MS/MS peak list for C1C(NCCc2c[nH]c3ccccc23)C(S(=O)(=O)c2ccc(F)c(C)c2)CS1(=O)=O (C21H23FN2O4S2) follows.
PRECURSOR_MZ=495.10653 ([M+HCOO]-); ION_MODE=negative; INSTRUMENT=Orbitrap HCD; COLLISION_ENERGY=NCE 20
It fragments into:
78.98508 : 36
159.09152 : 20
173.00627 : 1000
185.10693 : 128
449.09863 : 96
